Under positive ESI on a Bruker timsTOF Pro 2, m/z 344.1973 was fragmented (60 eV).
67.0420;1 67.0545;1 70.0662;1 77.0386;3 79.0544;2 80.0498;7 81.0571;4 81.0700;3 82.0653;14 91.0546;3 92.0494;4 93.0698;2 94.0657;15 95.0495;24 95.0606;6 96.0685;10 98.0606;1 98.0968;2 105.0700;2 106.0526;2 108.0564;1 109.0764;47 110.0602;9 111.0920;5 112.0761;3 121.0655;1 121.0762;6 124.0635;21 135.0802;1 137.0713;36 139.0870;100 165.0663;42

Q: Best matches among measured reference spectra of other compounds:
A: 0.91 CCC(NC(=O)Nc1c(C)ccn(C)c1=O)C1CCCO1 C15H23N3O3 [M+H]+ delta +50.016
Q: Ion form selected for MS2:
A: [M+H]+
Q: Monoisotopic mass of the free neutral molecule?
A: 343.1896
Q: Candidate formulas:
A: C19H25N3O3 (+1.3 ppm), C10H30N7O2PS (-5.6 ppm), C12H30FN5OS2 (+7.1 ppm), C12H30N3O6P (+8.2 ppm); 38 CHNOPSFCl formulas within 10 ppm
Q: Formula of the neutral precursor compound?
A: C19H25N3O3
Q: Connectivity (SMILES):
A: Cc1ccc(C2CC(C)CCN2C(=O)Nc2c(C)ccn(C)c2=O)o1
